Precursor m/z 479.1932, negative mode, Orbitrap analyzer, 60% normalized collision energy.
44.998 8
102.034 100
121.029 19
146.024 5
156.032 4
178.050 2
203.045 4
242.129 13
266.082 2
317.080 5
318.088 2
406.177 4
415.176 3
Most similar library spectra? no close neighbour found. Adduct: [M+HCOO]-. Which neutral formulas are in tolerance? C24H26N4O4 (-0.9 ppm), C17H32ClN6O3P (-2.8 ppm), C21H33ClF2N2OS (-4.7 ppm), C22H25F3N4O2 (+4.7 ppm); 76 CHNOPSFCl formulas within 5 ppm. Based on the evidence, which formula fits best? C24H26N4O4. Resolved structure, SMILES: COC(=O)c1ccc(C(=O)NCc2nn(CCN3CCCC3)c(=O)c3ccccc23)cc1.
